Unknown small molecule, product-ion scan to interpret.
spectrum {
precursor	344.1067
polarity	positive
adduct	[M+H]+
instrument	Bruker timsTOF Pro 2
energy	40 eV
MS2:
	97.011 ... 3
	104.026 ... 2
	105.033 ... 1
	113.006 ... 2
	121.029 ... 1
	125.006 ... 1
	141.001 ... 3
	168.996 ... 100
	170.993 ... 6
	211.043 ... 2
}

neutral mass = 343.0991
precursor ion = C17H18N3O3S+
formula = C17H17N3O3S
smiles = CCCS(=O)(=O)c1ccccc1C(=O)Nc1nc2ccccc2[nH]1
name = N-(1H-1,3-benzodiazol-2-yl)-2-(propane-1-sulfonyl)benzamide
